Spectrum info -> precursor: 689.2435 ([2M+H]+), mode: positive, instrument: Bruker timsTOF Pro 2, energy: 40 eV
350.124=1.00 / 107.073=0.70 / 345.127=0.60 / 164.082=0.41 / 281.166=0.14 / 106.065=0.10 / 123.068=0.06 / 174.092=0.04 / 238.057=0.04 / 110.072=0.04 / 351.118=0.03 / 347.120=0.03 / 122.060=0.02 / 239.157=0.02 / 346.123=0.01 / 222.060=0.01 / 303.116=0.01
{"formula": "C18H20N2O3S", "name": "1-acetyl-N-(4-methylphenyl)-1,2,3,4-tetrahydroquinoline-7-sulfonamide", "smiles": "CC(=O)N1CCCc2ccc(S(=O)(=O)Nc3ccc(C)cc3)cc21"}
